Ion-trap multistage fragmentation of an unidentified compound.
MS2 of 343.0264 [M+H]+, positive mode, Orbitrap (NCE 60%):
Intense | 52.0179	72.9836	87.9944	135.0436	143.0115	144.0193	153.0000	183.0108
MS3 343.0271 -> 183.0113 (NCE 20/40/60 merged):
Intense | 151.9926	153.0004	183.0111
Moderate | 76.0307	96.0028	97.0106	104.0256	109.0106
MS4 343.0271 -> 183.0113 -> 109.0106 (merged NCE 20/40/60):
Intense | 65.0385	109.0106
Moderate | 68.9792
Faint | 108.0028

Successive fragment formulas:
C12H12ClN4O4S+ -(C4H5ClN4O)-> C8H7O3S+
{"formula": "C12H11ClN4O4S", "smiles": "n1nc(NNS(=O)(=O)c2ccccc2C(=O)OC)ccc1Cl"}
